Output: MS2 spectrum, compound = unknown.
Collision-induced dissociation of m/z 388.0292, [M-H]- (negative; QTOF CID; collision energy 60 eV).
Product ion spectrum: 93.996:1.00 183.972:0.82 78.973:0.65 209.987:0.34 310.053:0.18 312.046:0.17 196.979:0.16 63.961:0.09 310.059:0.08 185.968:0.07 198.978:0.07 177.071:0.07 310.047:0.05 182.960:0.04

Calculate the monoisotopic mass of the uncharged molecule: 389.0368. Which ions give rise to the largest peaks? 310.053 C14H14Cl2N3O-; 183.972 C8H4Cl2N-; 93.996 CH4NO2S-; 78.973 HNO2S-; 63.961 O2S-. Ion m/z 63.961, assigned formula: O2S-. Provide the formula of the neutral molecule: C15H17Cl2N3O3S. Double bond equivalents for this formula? 8. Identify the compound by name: N-[1-(3,5-dichloro-1H-indole-2-carbonyl)piperidin-4-yl]methanesulfonamide. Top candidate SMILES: CS(=O)(=O)NC1CCN(C(=O)c2[nH]c3ccc(Cl)cc3c2Cl)CC1.
